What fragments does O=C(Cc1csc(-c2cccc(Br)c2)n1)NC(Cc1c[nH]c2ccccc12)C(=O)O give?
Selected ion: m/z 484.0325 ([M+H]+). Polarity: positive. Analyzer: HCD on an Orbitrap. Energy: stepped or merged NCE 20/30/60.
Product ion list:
# Intense [above 30% of base peak]
70.995 / 132.081 [C9H10N+] / 146.060 / 159.092 [C10H11N2+] / 188.071 [C11H10NO2+] / 251.948 [C10H7BrNS+] / 420.016 [C21H15BrN3S+]
# Moderate [5-30%]
130.065 [C9H8N+] / 170.060 [C11H8NO+] / 279.943 [C11H7BrNOS+] / 438.027 [C21H17BrN3OS+] / 484.033 [C22H19BrN3O3S+]
